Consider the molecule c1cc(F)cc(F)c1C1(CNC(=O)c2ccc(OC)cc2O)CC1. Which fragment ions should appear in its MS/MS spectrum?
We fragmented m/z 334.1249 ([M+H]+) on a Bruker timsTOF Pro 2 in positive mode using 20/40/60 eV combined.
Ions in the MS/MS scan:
Product m/z	norm. int. %	assignment
95.0497	8
108.0216	4
119.0297	4
127.0362	23	C7H5F2+
139.0360	6	C8H5F2+
151.0399	100	C8H7O3+
167.0674	5	C10H9F2+
168.0673	3	C8H10NO3+
184.0937	7	C10H12F2N+
334.1254	12	C18H18F2NO3+
